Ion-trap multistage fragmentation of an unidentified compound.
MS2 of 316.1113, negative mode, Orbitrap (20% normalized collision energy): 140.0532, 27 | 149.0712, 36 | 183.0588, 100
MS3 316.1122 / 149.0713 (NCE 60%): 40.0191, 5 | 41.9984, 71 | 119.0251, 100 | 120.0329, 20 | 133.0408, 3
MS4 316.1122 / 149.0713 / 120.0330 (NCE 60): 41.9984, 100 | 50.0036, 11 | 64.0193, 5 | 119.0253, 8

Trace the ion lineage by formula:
C16H18N3O2S-, minus C8H9NOS gives C8H9N2O-, minus C2H5 gives C6H4N2O-
{"adduct": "[M-H]-", "formula": "C16H19N3O2S", "smiles": "CCc1c(C)sc(NC(=O)Nc2ccc(C)cc2)c1C(N)=O"}
